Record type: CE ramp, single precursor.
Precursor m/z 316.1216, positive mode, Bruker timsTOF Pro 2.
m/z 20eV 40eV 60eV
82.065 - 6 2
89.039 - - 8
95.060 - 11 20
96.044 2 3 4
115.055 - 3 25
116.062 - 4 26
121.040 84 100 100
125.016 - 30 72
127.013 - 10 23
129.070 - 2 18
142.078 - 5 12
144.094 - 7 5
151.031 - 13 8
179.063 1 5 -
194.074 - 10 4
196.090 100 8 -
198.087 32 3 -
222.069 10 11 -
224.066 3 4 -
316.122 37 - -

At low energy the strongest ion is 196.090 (C11H15ClN+), but at high energy 121.040 (C6H5N2O+) outgrows it.
ADDUCT	[M+H]+
FORMULA	C17H18ClN3O
SMILES	O=C(Nc1ccncc1)N1CCCCC1c1cccc(Cl)c1
